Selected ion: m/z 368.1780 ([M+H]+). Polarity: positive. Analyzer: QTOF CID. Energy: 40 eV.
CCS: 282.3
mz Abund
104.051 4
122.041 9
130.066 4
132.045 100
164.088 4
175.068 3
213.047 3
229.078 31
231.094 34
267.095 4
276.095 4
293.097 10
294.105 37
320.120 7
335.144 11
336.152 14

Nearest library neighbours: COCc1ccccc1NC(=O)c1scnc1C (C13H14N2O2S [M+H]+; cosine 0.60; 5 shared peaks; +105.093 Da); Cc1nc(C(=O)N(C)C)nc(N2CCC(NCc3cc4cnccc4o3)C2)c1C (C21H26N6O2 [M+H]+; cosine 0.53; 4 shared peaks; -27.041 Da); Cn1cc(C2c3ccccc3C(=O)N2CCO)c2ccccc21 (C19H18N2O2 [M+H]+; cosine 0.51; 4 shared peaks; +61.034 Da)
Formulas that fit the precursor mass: C16H25F4N3S (+0.5 ppm), C12H24F2N7O2P (+2.7 ppm), C21H22FN3O2 (+3.0 ppm); 57 CHNOPSFCl formulas within 10 ppm
Which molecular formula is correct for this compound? C21H22FN3O2
Fragment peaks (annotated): 336.152 C20H19FN3O+; 335.144 C20H18FN3O+; 320.120 C19H15FN3O+; 294.105 C17H13FN3O+; 276.095 C17H11FN3+; 231.094 C13H12FN2O+; 229.078 C13H10FN2O+; 213.047 C12H6FN2O+
Losses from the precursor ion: CH4O (methanol) to 336.152
Compound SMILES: COCc1cccc(NC(=O)c2cnn(-c3ccc(F)cc3)c2C(C)C)c1
